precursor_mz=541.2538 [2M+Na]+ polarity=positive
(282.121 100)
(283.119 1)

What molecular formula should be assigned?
C14H17N3O2
Instrument:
Bruker timsTOF Pro 2
Energy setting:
20/40 eV combined
CCS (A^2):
228.2
